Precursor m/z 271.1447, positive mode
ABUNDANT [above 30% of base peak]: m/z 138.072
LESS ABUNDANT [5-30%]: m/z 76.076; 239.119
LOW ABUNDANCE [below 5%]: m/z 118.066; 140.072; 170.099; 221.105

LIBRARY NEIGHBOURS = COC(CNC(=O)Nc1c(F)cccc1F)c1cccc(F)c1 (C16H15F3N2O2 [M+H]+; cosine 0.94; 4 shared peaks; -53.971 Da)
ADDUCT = [M+H]+
CANDIDATE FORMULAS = C13H19FN2O3 (-2.0 ppm), C12H24ClFO3 (-8.8 ppm), C9H23FN4S2 (+9.6 ppm); 19 CHNOPSFCl formulas within 10 ppm
FORMULA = C13H19FN2O3
NAME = 1-[2-(4-fluorophenyl)-2-methoxyethyl]-3-(1-hydroxypropan-2-yl)urea
SMILES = COC(CNC(=O)NC(C)CO)c1ccc(F)cc1
INSTRUMENT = Bruker timsTOF Pro 2
COLLISION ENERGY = 20 eV
CCS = 160.8
